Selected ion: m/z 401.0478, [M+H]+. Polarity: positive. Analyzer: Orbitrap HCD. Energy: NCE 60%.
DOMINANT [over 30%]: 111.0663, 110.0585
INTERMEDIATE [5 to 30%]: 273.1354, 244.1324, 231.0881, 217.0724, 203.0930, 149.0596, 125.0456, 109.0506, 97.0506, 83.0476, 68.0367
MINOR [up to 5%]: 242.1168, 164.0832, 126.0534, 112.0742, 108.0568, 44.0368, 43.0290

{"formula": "C14H17IN4O2", "smiles": "c1(N)ncc(Oc2cc(I)c(OC)cc2C(C)C)c(N)n1"}
